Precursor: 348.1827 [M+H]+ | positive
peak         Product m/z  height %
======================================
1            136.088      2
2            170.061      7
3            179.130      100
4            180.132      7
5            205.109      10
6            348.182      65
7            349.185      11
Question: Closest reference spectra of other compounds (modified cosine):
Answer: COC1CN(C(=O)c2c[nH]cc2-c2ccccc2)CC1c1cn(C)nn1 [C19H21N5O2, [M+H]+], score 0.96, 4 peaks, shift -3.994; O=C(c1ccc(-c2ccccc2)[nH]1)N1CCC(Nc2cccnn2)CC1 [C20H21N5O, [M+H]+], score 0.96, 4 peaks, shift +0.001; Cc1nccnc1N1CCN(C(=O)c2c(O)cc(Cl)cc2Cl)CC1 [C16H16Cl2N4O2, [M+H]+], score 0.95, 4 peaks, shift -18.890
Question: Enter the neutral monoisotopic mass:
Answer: 347.1746
Question: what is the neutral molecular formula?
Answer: C20H21N5O
Question: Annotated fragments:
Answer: 205.109 C10H13N4O+; 179.130 C9H15N4+; 170.061 C11H8NO+
Question: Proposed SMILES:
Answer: c1ccccc1-c1ccc(C(=O)N2CCCN(c3cccnn3)CC2)[nH]1
Question: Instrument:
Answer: Bruker timsTOF Pro 2
Question: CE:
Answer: 20 eV
Question: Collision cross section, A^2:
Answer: 181.5
